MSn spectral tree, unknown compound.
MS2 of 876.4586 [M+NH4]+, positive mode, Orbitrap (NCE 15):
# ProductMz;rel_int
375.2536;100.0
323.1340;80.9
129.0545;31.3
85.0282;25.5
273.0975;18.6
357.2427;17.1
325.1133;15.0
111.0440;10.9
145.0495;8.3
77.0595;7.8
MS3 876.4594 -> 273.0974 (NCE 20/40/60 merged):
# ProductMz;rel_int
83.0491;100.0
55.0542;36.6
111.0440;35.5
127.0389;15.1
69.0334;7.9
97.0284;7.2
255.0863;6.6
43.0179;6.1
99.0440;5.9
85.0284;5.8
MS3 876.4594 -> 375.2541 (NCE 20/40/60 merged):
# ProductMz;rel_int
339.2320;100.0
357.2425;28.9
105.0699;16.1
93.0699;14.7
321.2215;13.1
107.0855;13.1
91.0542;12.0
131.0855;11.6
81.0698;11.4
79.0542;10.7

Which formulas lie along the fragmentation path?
C42H70NO18+ -(C30H53NO11)-> C12H17O7+
C42H70NO18+ -(C19H35NO14)-> C23H35O4+
FORMULA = C42H66O18
SMILES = COC1C(O)C(OC2CCC3(C)C(CCC4C3CCC3(C)C(C5=CC(=O)OC5)CCC43O)C2)OC(C)C1OC1OC(COC2OC(CO)C(O)C(O)C2O)C(O)C(O)C1O
NAME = Thevetin B
MAIN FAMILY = Apocynaceae
